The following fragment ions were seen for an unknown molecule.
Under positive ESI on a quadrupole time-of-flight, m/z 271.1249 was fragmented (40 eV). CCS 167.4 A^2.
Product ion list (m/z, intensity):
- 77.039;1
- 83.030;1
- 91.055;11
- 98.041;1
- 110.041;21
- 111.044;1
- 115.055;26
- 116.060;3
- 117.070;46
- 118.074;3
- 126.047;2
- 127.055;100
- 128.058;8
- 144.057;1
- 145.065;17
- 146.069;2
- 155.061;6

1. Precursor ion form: [M+H]+
2. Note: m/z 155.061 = C10H7N2+
3. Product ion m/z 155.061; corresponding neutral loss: C6H9FO
4. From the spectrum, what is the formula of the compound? C16H15FN2O
5. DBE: 10
6. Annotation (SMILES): C1(C(=O)NCc2ncccc2F)CC1c1ccccc1
7. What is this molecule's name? (1S,2S)-N-[(3-fluoropyridin-2-yl)methyl]-2-phenylcyclopropane-1-carboxamide
